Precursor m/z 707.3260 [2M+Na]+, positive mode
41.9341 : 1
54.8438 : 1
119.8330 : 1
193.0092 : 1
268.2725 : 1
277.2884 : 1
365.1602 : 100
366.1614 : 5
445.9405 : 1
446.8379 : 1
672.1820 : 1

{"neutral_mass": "342.1692", "formula": "C18H22N4O3", "precursor_ion": "C36H44N8NaO6+", "instrument": "Bruker timsTOF Pro 2", "collision_energy": "stepped 20/40/60 eV", "ccs": "287.2"}
